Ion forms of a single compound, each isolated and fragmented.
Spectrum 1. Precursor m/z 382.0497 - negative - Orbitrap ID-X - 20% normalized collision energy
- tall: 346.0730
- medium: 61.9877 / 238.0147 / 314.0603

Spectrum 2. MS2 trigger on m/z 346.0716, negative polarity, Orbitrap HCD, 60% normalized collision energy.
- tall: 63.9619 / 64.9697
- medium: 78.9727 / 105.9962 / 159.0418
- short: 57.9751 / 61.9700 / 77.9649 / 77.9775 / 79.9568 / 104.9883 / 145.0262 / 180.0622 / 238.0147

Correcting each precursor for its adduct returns 347.0803 from 382.0497 as [M+Cl]-; 347.0789 from 346.0716 as [M-H]-.
Formula: C15H16F3NO3S
Fragments: from the [M-H]- precursor, 159.0418 C8H6F3-, 105.9962 C2H4NO2S-, 78.9727 HNO2S-, 64.9697 HO2S-, 63.9619 O2S-
Smiles: CC(Cc1ccco1)NS(=O)(=O)Cc1ccc(C(F)(F)F)cc1
